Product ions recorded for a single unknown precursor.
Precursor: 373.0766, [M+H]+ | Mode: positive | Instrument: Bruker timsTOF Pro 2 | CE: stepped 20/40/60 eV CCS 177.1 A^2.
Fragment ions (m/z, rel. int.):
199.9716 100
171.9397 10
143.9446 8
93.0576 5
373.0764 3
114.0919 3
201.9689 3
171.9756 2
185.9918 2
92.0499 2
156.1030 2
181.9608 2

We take [M+H]+, so the intact neutral weighs 373.0766 - 1.0073 = 372.0693 Da.
The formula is C15H21BrN2O4 (+2.3 ppm, RDBE 6).
Can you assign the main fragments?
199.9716 C7H7BrNO+, loss of C8H15NO3
171.9397 C5H3BrNO+, loss of C10H19NO3
143.9446 C4H3BrN+, loss of C11H19NO4
93.0576 C6H7N+, loss of C9H15BrNO4
Portions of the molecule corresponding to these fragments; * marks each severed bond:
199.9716 *C(=O)c1cc(Br)cn1CC
171.9397 *C(=O)c1cc(Br)cn1*
143.9446 *c1cc(Br)cn1*
93.0576 *c1cc(*)n(CC)c1
Match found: C15H21BrN2O4 / CCn1cc(Br)cc1C(=O)N(CCC(=O)O)C1CCOCC1
